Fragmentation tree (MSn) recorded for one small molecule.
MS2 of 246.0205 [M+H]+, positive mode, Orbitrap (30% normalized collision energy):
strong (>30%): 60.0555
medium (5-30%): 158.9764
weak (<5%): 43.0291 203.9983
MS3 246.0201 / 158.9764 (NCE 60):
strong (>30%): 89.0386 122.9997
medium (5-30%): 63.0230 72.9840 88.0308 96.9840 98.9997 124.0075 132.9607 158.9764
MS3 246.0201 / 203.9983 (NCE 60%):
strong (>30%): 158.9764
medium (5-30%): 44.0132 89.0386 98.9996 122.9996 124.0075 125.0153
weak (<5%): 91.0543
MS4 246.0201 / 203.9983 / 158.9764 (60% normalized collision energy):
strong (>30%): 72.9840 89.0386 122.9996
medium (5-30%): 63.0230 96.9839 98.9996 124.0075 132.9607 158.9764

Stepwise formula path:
C9H10Cl2N3O+, minus C2H5N3O gives C7H5Cl2+
C9H10Cl2N3O+, minus CH2N2 gives C8H8Cl2NO+, minus CH3NO gives C7H5Cl2+
1. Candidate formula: C9H9Cl2N3O
2. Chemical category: Halobenzenes
3. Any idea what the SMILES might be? NC(N)=NC(=O)Cc1c(Cl)cccc1Cl
4. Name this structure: guanfacine
